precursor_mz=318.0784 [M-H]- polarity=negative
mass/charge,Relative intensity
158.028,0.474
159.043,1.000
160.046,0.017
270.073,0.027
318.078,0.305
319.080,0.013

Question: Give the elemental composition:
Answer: C14H16F3NO2S
Question: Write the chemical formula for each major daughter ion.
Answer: 159.043 C8H6F3-, 158.028 C6H8NO2S-
Question: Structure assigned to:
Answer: N-[(3-hydroxythiolan-3-yl)methyl]-2-[4-(trifluoromethyl)phenyl]acetamide
Question: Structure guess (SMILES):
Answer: O=C(Cc1ccc(C(F)(F)F)cc1)NCC1(O)CCSC1
Question: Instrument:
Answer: Bruker timsTOF Pro 2
Question: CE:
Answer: 20 eV
Question: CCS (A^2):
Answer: 179.6
